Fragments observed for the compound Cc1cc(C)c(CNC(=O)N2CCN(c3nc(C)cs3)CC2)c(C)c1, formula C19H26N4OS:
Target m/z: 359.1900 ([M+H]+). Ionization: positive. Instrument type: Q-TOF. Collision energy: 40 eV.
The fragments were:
strong (>30%): 133.102
medium (5-30%): 141.049 184.091 210.070
weak (<5%): 105.070
Collision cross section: 180.1
